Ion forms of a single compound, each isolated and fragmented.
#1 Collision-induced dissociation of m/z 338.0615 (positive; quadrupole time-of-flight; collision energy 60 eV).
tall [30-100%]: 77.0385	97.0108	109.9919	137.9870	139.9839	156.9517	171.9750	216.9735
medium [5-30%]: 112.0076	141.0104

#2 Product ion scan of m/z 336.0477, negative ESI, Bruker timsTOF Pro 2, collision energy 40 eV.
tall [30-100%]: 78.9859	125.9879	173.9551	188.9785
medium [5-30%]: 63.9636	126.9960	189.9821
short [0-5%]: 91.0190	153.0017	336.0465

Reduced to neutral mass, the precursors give 337.0542 from 338.0615 as [M+H]+; 337.0550 from 336.0477 as [M-H]-.
1. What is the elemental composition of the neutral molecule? C16H16ClNO3S
2. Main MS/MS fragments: from the [M+H]+ precursor, 216.9735 C8H6ClO3S+; 171.9750 C7H5ClOS+; 156.9517 C6H2ClOS+; 137.9870 C7H3ClO+; 77.0385 C6H5+
3. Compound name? 4-chloro-N-(3-ethylphenyl)-3-methanesulfonylbenzamide
4. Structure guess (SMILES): CCc1cccc(NC(=O)c2ccc(Cl)c(S(C)(=O)=O)c2)c1
